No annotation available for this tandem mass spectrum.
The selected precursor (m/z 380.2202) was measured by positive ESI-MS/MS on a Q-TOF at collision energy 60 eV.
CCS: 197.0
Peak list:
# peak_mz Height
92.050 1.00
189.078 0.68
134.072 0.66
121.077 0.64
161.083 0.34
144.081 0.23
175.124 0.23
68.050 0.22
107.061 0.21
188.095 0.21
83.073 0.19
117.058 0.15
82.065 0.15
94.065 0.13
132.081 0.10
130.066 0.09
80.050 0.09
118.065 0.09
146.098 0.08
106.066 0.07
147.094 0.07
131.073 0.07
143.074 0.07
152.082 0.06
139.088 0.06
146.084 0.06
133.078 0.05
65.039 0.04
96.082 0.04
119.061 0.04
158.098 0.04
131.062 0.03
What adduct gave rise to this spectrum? [M+H]+. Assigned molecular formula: C20H25N7O. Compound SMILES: Cc1cc(C)n2nc(CC(=O)NC3CCN(Cc4ccccn4)CC3)nc2n1.
